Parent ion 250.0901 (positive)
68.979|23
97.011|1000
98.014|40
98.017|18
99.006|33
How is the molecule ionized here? [M+H-H2O]+
Possible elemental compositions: C13H17NO3S (+1.8 ppm), C11H19F2NS2 (+2.6 ppm), C8H12F3N5O2 (-3.4 ppm), C9H17NO8 (-7.6 ppm), C5H13F4N5O3 (-7.7 ppm); 16 CHNOPSFCl formulas within 10 ppm
Best-fit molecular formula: C13H17NO3S
Fragment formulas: 97.011 C5H5S+
Elucidated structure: O=C(O)C1CCCC(C(=O)NCc2ccsc2)C1
Instrument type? Bruker timsTOF Pro 2
Which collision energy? 60 eV
CCS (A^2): 156.3
